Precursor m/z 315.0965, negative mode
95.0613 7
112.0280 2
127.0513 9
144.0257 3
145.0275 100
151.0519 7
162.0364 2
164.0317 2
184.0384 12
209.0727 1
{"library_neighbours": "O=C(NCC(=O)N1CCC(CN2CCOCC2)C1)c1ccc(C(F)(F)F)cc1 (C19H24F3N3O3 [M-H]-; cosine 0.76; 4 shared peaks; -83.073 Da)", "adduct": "[M-H]-", "formula": "C14H15F3N2O3", "precursor_ion": "C14H14F3N2O3-", "smiles": "CC1(O)CN(C(=O)CNC(=O)c2ccccc2C(F)(F)F)C1", "instrument": "Bruker timsTOF Pro 2", "collision_energy": "40 eV", "ccs": "175.4"}
